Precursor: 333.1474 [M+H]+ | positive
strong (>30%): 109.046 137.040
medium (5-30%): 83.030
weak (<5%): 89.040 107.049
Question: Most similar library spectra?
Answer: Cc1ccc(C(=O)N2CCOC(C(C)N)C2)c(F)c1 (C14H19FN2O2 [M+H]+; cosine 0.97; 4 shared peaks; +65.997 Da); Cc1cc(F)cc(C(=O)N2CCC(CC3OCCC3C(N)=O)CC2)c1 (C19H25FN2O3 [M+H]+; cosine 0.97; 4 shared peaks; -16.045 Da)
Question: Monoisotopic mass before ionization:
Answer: 332.1397
Question: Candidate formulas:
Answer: C13H26ClFO6 (-0.2 ppm), C15H17FN6O2 (+1.3 ppm), C11H26Cl2N4O3 (+5.8 ppm), C16H26FO2PS (+7.9 ppm), C17H20N2O5 (+8.7 ppm); 58 CHNOPSFCl formulas within 10 ppm
Question: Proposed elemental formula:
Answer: C15H17FN6O2
Question: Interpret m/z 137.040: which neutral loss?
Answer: C7H12N6O
Question: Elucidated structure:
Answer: Cc1cccc(C(=O)N2CCN(C(=O)Cn3cnnn3)CC2)c1F
Question: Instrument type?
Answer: Bruker timsTOF Pro 2
Question: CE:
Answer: 60 eV
Question: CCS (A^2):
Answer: 171.3
